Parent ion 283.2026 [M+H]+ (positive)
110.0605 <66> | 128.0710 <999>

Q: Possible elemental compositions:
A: C12H27FN2O4 (-0.6 ppm), C15H26N2O3 (+3.5 ppm), C15H26F4 (-6.2 ppm), C8H23FN8O2 (+8.9 ppm); 11 CHNOPSFCl formulas within 10 ppm
Q: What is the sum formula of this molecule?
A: C15H26N2O3
Q: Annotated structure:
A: C1CC(C)C(C)C(NC(=O)CN2CCC(C(=O)O)C2)C1
Q: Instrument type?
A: Bruker timsTOF Pro 2
Q: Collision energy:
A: 40 eV
Q: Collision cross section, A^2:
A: 176.1
